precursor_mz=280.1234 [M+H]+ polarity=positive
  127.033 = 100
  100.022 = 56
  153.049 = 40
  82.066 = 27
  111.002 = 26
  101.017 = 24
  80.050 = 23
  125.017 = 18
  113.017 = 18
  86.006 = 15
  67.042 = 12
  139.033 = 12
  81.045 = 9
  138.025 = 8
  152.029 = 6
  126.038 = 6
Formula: C12H17N5OS
Precursor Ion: C12H18N5OS+
Fragments: 153.049 C7H9N2S+; 127.033 C5H7N2S+; 111.002 C4H3N2S+; 101.017 C3H5N2S+; 82.066 C5H8N+
Groups: tertiary amine, piperazine, thiazole
Smiles: CCc1noc(CN2CCN(c3nccs3)CC2)n1
Instrument: Bruker timsTOF Pro 2
Collision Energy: 60 eV
Ccs: 167.3
